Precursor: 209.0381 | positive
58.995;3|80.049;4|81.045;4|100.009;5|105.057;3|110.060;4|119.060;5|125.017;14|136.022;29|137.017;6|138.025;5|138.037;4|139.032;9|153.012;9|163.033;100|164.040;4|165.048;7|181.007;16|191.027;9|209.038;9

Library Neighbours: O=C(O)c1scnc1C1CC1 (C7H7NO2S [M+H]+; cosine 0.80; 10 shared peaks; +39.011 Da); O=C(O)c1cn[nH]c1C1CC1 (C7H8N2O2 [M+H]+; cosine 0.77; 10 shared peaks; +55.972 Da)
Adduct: [M+H]+
Neutral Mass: 208.0306
Candidate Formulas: C9H8N2O2S (+0.8 ppm), C9H5F5 (-1.5 ppm), C7H10FO4P (+3.6 ppm); 6 CHNOPSFCl formulas within 5 ppm
Formula: C9H8N2O2S
Fragments: 191.027 C9H7N2OS+, 181.007 C7H5N2O2S+, 165.048 C8H9N2S+, 163.033 C8H7N2S+, 153.012 C6H5N2OS+, 139.032 C6H7N2S+, 137.017 C6H5N2S+, 125.017 C5H5N2S+
Smiles: OC(=O)c1c(C2CC2)nc2sccn12
Name: 6-cyclopropylimidazo[2,1-b][1,3]thiazole-5-carboxylic acid
Instrument: Orbitrap ID-X
Collision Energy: NCE 45
